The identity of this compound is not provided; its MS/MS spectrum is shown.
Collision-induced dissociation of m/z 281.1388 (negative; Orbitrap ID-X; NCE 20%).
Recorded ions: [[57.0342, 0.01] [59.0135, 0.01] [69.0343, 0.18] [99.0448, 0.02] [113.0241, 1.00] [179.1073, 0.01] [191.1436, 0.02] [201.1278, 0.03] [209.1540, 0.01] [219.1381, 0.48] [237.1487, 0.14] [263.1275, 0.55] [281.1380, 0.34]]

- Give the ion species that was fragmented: [M-H]-
- Write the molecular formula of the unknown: C15H22O5
- State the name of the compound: Lactarolide a
- Structure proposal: CC1(C)CC2C(O)C3=C(CC(C)(O)C2C1)C(=O)OC3O
